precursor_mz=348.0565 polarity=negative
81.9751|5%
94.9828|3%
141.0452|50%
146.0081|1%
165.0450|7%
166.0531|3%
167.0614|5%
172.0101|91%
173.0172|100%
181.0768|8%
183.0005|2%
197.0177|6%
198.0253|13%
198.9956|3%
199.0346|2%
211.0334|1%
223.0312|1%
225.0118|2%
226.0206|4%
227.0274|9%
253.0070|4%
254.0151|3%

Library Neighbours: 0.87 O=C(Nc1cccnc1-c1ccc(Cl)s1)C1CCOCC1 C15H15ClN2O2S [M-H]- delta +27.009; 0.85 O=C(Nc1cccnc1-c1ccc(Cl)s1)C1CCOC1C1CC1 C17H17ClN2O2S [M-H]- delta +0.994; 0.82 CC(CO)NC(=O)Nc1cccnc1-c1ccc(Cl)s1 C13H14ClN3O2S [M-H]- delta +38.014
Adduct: [M-H]-
Formula: C16H16ClN3O2S
Name: N-[2-(5-chlorothiophen-2-yl)pyridin-3-yl]-1-ethyl-5-oxopyrrolidine-3-carboxamide
Smiles: CCN1CC(C(=O)Nc2cccnc2-c2ccc(Cl)s2)CC1=O
Instrument: Bruker timsTOF Pro 2
Collision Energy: 60 eV
Ccs: 192.0
